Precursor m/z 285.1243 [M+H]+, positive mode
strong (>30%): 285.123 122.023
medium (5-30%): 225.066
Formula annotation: C16H16N2O3
Composition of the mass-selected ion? C16H17N2O3+
Annotated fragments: 225.066 C13H9N2O2+; 122.023 C6H4NO2+
What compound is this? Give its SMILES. CC1(C)Cc2cccc(NC(=O)c3cc[nH]c(=O)c3)c2O1
MS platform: Bruker timsTOF Pro 2
Energy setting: stepped 20/40 eV
Collision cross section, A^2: 168.3
